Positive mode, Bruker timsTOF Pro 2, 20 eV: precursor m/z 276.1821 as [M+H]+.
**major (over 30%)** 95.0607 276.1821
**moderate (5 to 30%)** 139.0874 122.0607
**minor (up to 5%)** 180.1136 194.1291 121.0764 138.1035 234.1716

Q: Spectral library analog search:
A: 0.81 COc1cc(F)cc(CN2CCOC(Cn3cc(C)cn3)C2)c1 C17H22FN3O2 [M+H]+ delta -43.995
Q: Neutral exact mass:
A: 275.1746
Q: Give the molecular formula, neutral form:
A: C14H21N5O
Q: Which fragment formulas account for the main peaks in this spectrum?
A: 139.0874 C7H11N2O+, 122.0607 C7H8NO+, 95.0607 C5H7N2+
Q: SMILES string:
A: Cc1nnc(C2CCCN(Cc3ccnn3C)C2C)o1
